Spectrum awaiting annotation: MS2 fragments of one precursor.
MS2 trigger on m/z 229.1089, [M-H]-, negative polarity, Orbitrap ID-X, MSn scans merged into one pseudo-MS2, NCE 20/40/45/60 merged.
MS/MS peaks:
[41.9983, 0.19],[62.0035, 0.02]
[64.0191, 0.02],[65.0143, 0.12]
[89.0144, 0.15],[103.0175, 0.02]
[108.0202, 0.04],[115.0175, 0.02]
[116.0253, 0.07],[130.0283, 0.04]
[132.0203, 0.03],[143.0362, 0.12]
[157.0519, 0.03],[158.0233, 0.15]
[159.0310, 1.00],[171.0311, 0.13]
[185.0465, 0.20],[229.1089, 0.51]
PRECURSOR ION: C12H13N4O-
FORMULA: C12H14N4O
RDBE: 8
NAME: Tirasemtiv
SMILES: c1(C#C)cnc2[nH]c(=O)n(C(CC)CC)c2n1
